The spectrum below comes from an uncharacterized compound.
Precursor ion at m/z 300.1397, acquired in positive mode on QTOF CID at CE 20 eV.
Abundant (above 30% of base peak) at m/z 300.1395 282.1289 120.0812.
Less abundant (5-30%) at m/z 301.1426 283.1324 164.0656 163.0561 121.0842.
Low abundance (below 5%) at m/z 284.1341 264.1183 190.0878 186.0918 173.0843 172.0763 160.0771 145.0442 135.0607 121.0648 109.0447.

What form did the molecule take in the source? [M+H]+. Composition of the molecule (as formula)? C18H18FNO2. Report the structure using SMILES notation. O=C(Nc1ccc(CCO)cc1)C1CC1c1cccc(F)c1.
